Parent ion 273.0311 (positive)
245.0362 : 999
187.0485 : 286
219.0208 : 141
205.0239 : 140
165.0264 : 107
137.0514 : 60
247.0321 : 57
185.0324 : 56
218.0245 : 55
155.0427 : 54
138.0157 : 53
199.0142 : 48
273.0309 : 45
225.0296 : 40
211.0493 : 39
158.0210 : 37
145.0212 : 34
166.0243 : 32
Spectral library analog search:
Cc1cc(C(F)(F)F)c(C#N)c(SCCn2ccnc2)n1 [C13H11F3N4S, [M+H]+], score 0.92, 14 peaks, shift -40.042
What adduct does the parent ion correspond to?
[M+H-NH3]+
Give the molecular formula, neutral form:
C11H10F3N3OS
Best-matching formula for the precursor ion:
C11H8F3N2OS+
Proposed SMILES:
Cc1cc(C(F)(F)F)c(C#N)c(SC(C)C(N)=O)n1
MS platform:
Bruker timsTOF Pro 2
Which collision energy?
20/40/60 eV combined
Collision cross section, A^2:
148.8
